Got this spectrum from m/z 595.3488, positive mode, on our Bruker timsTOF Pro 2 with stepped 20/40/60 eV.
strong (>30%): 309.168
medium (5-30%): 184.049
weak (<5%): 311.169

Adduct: [2M+Na]+. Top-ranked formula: C16H22N4O. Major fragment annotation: 309.168 C16H22N4NaO+; 184.049 C8H7N3NaO+. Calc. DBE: 8. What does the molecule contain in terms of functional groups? urea. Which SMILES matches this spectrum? O=C(Nc1ccc(C2CC2)nn1)N1CC2(CCCCC2)C1.
